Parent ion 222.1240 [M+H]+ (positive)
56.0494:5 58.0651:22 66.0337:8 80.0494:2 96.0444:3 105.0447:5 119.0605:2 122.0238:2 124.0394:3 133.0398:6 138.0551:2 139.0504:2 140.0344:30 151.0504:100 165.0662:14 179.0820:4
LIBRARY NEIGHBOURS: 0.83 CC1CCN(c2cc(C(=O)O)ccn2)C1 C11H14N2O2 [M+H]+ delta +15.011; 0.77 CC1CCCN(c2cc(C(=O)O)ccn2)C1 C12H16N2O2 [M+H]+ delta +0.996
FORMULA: C11H15N3O2
SMILES: O=C(O)c1ccnc(N2CCCNCC2)c1
INSTRUMENT: Orbitrap ID-X
COLLISION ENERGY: NCE 60
